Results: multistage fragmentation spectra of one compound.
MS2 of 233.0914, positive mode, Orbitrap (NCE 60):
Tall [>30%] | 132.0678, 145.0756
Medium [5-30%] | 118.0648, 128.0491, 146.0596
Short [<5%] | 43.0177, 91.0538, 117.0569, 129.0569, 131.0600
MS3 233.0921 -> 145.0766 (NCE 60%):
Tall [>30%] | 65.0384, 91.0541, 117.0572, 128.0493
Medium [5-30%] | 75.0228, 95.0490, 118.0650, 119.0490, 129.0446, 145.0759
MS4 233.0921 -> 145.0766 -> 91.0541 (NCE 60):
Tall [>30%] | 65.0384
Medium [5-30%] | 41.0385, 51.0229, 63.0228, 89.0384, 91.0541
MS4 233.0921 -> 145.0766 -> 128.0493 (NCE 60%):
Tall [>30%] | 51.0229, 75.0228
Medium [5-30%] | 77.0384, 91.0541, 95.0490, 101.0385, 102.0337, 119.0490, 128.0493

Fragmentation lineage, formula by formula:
C12H13N2O3+ -(C3H4O3)-> C9H9N2+ -(C2H2N2)-> C7H7+
C12H13N2O3+ -(C3H4O3)-> C9H9N2+ -(H3N)-> C9H6N+
adduct	[M+H]+
formula	C12H12N2O3
smiles	CC(=O)Nc1cccc2c1ccn2CC(=O)O
